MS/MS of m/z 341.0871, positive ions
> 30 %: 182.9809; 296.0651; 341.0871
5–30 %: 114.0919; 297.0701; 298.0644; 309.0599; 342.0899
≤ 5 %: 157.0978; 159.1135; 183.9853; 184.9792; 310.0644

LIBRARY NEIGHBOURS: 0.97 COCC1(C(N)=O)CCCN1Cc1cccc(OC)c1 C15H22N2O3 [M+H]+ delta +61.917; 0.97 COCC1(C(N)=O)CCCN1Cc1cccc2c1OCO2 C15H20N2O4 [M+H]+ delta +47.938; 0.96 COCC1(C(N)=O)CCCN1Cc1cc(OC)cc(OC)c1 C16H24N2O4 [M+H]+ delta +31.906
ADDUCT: [M+H]+
FORMULA: C15H21BrN2O2
FRAGMENTS: 309.0599 C14H18BrN2O+, 296.0651 C14H19BrNO+, 182.9809 C8H8Br+
NEUTRAL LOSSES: CH4O (methanol) to 309.0599; CH3NO (formamide (or NH3 + CO)) to 296.0651
SMILES: COCC1(C(N)=O)CCCN1Cc1ccc(C)cc1Br
NAME: 1-[(2-bromo-4-methylphenyl)methyl]-2-(methoxymethyl)pyrrolidine-2-carboxamide
INSTRUMENT: Bruker timsTOF Pro 2
COLLISION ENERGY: 20 eV
